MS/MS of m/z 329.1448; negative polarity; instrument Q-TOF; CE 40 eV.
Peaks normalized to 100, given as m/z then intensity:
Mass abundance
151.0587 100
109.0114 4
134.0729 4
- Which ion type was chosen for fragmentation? [M-H]-
- Candidate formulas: C12H25F2N2O4P (+0.2 ppm), C17H22N4OS (+2.0 ppm), C16H27ClN2OS (-3.6 ppm), C13H22N4O6 (-5.6 ppm), C17H19FN4O2 (+8.7 ppm); 45 CHNOPSFCl formulas within 10 ppm
- Formula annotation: C17H22N4OS
- Assign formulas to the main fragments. 151.0587 C9H11S-; 134.0729 C7H8N3-; 109.0114 C6H5S-
- Functional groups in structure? amide, thiophene
- SMILES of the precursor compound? Cc1nnc2n1CC(NC(=O)c1cc3c(s1)CCC(C)C3)CC2
